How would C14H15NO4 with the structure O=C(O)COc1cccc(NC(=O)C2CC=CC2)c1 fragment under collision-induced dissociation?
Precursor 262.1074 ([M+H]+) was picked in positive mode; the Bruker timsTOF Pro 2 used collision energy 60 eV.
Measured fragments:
#mz	Relative intensity
75.0233	6
77.0397	45
78.0342	14
80.0501	23
81.0342	6
90.0348	44
92.0262	18
92.0500	100
93.0578	8
94.0663	19
103.0552	7
104.0502	36
109.0531	8
110.0608	10
122.0614	15
130.0660	5
